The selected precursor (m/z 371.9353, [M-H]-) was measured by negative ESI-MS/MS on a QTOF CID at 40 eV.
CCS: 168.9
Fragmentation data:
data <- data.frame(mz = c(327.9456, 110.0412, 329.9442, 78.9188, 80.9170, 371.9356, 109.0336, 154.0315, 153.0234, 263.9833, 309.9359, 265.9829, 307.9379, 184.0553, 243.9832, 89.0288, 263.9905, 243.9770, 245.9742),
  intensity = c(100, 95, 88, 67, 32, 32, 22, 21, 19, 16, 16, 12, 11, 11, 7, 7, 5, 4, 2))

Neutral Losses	CO2 (carbon dioxide) to 327.9456
Formula	C13H9BrFNO4S
Rdbe	9
Groups	carboxylic acid; aniline nitrogen; sulfonamide; benzene ring; aryl fluoride; aryl bromide
Smiles	O=C(O)c1ccc(NS(=O)(=O)c2cccc(Br)c2)cc1F
Name	4-(3-bromobenzenesulfonamido)-2-fluorobenzoic acid
